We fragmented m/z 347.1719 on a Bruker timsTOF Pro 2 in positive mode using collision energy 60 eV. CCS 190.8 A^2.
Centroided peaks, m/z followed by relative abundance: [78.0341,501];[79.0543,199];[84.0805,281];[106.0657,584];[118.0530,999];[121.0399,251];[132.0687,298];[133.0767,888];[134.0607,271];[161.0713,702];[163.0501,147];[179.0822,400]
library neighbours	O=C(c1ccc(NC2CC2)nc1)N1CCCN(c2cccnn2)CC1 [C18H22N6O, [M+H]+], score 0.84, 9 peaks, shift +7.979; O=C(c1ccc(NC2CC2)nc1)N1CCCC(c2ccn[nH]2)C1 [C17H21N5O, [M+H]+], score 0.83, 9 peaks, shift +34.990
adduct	[M+H]+
neutral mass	346.1641
formula	C17H22N4O4
groups	ester; amide; lactam; pyridine
name	[(2-oxoazepan-3-yl)carbamoyl]methyl 6-(cyclopropylamino)pyridine-3-carboxylate
smiles	O=C(COC(=O)c1ccc(NC2CC2)nc1)NC1CCCCNC1=O
